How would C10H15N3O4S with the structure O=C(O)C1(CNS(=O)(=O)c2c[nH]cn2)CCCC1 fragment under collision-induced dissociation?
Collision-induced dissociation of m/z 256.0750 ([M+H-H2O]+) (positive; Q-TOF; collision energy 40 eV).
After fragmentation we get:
strong (>30%): 81.070 [C6H9+] 130.992 [C3H3N2O2S+]
medium (5-30%): 69.056 [C4H7N+] 79.053 [C6H7+] 160.019 [C4H6N3O2S+]
weak (<5%): 67.030 [C3H3N2+] 87.001 [C2H3N2S+] 98.097 [C6H12N+]
Ion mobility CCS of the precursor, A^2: 160.4
